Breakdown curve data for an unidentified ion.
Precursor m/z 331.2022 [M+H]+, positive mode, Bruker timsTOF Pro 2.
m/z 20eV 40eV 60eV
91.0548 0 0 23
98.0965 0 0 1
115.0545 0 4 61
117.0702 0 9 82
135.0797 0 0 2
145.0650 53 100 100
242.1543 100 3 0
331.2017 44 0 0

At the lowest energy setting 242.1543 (C16H20NO+) is the base peak; at the highest, 145.0650 (C10H9O+) is.
- Dominant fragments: 242.1543 C16H20NO+; 145.0650 C10H9O+; 117.0702 C9H9+; 115.0545 C9H7+; 91.0548 C7H7+
- Molecular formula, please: C19H26N2O3
- Structure, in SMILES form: C(C(=O)O)N(C)C1CCCN(C(=O)c2ccc3c(c2)CCC3)CC1
